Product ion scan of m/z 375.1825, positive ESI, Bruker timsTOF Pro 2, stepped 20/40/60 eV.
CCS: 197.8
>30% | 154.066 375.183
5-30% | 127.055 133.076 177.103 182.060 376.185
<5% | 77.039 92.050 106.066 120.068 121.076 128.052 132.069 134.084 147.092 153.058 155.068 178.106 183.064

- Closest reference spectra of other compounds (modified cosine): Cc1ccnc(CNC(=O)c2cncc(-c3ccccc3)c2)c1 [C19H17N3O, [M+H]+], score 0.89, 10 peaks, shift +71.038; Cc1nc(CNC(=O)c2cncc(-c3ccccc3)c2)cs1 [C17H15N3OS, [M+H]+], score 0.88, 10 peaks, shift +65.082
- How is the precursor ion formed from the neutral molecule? [M+H]+
- What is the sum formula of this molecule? C22H22N4O2
- Give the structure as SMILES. O=C(NCc1cccc(N2CCOCC2)n1)c1cncc(-c2ccccc2)c1
- Chemical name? N-{[6-(morpholin-4-yl)pyridin-2-yl]methyl}-5-phenylpyridine-3-carboxamide
